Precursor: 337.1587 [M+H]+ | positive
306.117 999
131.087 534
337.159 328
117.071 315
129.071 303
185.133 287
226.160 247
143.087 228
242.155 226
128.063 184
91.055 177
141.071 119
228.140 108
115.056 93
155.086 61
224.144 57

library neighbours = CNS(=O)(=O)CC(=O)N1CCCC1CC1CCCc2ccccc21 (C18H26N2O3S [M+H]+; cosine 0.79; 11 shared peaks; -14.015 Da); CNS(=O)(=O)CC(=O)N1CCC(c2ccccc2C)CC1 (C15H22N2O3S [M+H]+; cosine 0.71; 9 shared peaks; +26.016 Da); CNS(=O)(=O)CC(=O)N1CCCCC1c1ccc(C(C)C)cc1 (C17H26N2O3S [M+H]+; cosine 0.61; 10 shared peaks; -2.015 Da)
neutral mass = 336.1508
candidate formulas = C17H24N2O3S (+2.0 ppm), C13H23F2N4O2P (-3.7 ppm), C9H23ClF2N6O3 (+7.7 ppm), C12H22F2N6OS (-8.8 ppm), C13H26ClN4O2P (+9.6 ppm); 50 CHNOPSFCl formulas within 10 ppm
formula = C17H24N2O3S
groups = amide; sulfonamide; benzene ring; pyrrolidine
smiles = CNS(=O)(=O)CC(=O)N1CCCC1C1CCCc2ccccc21
instrument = Bruker timsTOF Pro 2
collision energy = stepped 20/40/60 eV
ccs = 172.8
